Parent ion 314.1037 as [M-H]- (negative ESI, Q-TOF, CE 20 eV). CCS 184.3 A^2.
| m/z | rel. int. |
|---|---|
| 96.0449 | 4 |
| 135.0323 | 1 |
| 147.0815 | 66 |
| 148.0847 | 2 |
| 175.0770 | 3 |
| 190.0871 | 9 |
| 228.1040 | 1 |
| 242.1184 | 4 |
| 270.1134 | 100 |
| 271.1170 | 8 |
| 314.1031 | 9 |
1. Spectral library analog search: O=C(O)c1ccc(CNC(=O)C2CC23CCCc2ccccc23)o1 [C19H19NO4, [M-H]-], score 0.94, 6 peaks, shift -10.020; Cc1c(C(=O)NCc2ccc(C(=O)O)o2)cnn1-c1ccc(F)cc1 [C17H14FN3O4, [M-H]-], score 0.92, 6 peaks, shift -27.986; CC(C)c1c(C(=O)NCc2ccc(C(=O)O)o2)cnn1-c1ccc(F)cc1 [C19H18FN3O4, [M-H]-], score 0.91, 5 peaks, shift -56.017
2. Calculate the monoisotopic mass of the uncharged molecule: 315.1107
3. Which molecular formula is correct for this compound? C17H17NO5
4. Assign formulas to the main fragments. 270.1134 C16H16NO3-, 242.1184 C15H16NO2-, 190.0871 C11H12NO2-, 175.0770 C11H11O2-, 147.0815 C10H11O-, 96.0449 C5H6NO-
5. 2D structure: Cc1cc2c(cc1C)OC(C(=O)NCc1ccc(C(=O)O)o1)C2
6. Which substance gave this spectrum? 5-{[(5,6-dimethyl-2,3-dihydro-1-benzofuran-2-yl)formamido]methyl}furan-2-carboxylic acid
